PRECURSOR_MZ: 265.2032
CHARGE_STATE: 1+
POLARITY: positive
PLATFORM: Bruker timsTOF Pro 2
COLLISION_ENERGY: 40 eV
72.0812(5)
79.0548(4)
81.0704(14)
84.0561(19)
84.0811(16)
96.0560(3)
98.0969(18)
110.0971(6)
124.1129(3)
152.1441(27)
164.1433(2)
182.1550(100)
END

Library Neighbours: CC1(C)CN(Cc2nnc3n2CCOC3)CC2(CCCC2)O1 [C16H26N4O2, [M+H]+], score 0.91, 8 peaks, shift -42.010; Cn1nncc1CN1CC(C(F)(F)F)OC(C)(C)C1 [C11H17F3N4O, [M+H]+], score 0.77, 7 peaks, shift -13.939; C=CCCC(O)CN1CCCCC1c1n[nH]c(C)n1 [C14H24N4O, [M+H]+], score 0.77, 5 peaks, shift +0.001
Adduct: [M+H]+
Formula: C14H24N4O
Fragments: 182.1550 C11H20NO+, 152.1441 C10H18N+, 98.0969 C6H12N+, 84.0811 C5H10N+, 84.0561 C3H6N3+
Groups: tertiary amine; morpholine
Smiles: Cn1ncnc1CN1CC(C)(C)OC2(CCCC2)C1
